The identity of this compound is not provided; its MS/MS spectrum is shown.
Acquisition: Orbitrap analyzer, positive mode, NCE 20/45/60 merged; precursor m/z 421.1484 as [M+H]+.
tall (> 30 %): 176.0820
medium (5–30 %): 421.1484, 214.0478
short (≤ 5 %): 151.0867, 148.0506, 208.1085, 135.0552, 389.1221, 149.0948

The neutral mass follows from [M+H]+ as 421.1484 - 1.0073 = 420.1411 Da.
Mass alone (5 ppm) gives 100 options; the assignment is C20H19F3N4O3, error +0.5 ppm, RDBE 12.
Reading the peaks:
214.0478 C10H7F3NO+, loss of C10H13N3O2
176.0820 C9H10N3O+, loss of C11H10F3NO2
151.0867 C8H11N2O+, loss of C12H9F3N2O2
148.0506 C7H6N3O+, loss of C13H14F3NO2
Our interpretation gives DGAT1-IN-3 (C20H19F3N4O3): COCCN(C)c1ccc(NC(=O)c2nc(-c3ccccc3)oc2C(F)(F)F)cn1
